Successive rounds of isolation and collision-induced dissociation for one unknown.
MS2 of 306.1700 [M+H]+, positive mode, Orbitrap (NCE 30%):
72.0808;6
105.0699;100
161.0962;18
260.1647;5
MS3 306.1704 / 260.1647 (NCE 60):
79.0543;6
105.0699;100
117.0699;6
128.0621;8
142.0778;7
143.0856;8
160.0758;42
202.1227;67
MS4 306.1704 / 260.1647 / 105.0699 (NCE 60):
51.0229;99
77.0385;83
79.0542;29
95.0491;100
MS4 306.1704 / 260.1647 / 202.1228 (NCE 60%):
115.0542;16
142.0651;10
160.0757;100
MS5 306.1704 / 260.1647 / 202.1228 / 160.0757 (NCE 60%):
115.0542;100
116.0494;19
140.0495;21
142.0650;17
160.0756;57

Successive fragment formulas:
C17H24NO4+, minus CH2O2 gives C16H22NO2+, minus C8H13NO2 gives C8H9+
C17H24NO4+, minus CH2O2 gives C16H22NO2+, minus C3H6O gives C13H16NO+, minus C3H6 gives C10H10NO+
Formula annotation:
C17H23NO4
Deduced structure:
CCCN(Cc1ccc(C)cc1)C(=O)C1CCC(C(=O)O)O1
